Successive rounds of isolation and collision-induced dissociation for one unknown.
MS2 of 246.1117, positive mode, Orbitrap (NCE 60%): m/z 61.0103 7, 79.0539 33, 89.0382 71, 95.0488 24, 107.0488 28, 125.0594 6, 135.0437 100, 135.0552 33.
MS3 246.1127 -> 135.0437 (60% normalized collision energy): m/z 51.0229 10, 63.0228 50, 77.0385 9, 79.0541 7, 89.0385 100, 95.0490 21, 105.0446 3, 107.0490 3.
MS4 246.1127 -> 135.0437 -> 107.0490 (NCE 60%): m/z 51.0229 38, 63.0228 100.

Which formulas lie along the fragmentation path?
C14H16NO3+ -(C6H9NO)-> C8H7O2+ -(CO)-> C7H7O+
{"adduct": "[M+H-H2O]+", "formula": "C14H17NO4", "smiles": "O=C(NCC1(C(=O)O)CCC1)c1ccc(CO)cc1"}
